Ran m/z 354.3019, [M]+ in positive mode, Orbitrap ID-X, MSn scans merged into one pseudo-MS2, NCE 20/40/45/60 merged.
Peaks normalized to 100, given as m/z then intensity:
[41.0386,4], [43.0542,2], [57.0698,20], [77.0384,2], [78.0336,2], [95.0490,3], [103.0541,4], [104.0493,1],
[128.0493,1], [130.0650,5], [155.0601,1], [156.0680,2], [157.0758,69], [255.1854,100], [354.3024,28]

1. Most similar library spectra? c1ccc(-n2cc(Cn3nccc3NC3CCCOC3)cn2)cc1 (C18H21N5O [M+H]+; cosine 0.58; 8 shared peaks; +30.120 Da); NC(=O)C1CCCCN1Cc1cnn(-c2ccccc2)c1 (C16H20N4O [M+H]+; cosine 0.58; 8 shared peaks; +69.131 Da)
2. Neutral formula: C24H38N2+
3. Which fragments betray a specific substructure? 57.0698 = butyl cation
4. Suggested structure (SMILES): CCCCCCC[n+]1ccc(-c2cc[n+](CCCCCCC)cc2)cc1
5. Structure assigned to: 1,1'-diheptyl-4,4'-bipyridinium
